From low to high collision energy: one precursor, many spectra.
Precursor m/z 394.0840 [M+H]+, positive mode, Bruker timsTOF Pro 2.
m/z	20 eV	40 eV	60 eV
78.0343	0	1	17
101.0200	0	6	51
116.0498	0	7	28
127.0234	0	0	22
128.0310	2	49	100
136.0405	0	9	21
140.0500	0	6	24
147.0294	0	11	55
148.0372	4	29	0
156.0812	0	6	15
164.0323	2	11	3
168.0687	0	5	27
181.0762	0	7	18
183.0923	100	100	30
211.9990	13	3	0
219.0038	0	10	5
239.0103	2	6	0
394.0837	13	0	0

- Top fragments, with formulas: 219.0038 C7H5F2N2O2S+, 211.9990 C6H5F3NO2S+, 181.0762 C12H9N2+, 168.0687 C11H8N2+, 156.0812 C11H10N+, 148.0372 C6H5F3N+, 128.0310 C6H4F2N+, 78.0343 C5H4N+
- Give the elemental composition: C18H14F3N3O2S
- Compound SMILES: N#Cc1ccc(C2=CCN(S(=O)(=O)c3cccnc3C(F)(F)F)CC2)cc1
- Title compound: 4-(1-{[2-(trifluoromethyl)pyridin-3-yl]sulfonyl}-1,2,3,6-tetrahydropyridin-4-yl)benzonitrile
